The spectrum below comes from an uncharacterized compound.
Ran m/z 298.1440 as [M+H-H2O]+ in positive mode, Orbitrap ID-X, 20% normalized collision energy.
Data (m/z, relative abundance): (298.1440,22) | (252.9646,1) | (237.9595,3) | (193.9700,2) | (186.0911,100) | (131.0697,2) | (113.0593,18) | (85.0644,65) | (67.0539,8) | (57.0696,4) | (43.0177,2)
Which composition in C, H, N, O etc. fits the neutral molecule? C18H21NO4. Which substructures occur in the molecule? amide, alcohol, benzene ring, furan. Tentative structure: O=C(NCC(O)c1ccc(-c2ccco2)cc1)C1CCOCC1.
